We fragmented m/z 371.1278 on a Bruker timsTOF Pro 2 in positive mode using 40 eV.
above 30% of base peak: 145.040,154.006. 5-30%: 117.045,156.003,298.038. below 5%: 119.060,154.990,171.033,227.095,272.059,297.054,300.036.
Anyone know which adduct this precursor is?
[M+H]+
State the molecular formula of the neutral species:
C19H19ClN4O2
Any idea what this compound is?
N-{3-chloro-4-[(2-methylpropyl)carbamoyl]phenyl}-1H-pyrrolo[3,2-b]pyridine-6-carboxamide
Top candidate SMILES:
CC(C)CNC(=O)c1ccc(NC(=O)c2cnc3cc[nH]c3c2)cc1Cl
